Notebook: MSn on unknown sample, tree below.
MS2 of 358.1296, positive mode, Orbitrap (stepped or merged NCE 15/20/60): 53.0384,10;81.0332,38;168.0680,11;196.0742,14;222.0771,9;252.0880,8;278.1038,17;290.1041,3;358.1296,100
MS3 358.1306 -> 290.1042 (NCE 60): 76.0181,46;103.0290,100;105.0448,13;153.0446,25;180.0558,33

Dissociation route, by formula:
C20H16N5O2+ -(C4H4O)-> C16H12N5O+
- Precursor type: [M+H]+
- Elemental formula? C20H15N5O2
- Structure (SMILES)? C#CCNC(=O)c1cc(-c2cccnc2)nc2c1cnn2Cc1ccco1
